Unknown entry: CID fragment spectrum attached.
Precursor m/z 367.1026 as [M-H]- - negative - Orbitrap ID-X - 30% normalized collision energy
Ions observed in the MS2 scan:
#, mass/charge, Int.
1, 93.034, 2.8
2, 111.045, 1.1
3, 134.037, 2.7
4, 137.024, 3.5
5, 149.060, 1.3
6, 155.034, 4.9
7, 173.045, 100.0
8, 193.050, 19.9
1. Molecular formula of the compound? C17H20O9
2. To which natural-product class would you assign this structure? Shikimates and Phenylpropanoids / Phenylpropanoids (C6-C3) / Cinnamic acids and derivatives
3. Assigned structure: COc1cc(C=CC(=O)OC2C(O)CC(O)(C(=O)O)CC2O)ccc1O
4. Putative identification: 4-Feruloylquinic acid
5. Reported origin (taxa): Coffea canephora, Coffea arabica
